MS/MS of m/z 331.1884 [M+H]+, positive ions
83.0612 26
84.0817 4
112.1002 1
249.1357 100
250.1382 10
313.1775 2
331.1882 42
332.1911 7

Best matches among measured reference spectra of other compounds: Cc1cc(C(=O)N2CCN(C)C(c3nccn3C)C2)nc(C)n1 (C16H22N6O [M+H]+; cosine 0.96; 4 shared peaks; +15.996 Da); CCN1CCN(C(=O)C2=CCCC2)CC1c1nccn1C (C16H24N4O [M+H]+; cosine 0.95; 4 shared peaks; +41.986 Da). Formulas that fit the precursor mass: C21H27FS (-1.9 ppm), C16H22N6O2 (+2.1 ppm), C20H26O4 (-6.0 ppm); 37 CHNOPSFCl formulas within 10 ppm. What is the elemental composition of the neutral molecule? C16H22N6O2. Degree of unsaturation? 9. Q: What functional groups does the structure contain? amide; tertiary amine; piperazine; imidazole; pyrimidine. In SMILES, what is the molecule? CCN1CCN(C(=O)c2cc(C)nc(O)n2)CC1c1nccn1C. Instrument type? Bruker timsTOF Pro 2. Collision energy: 20 eV. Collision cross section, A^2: 174.1.
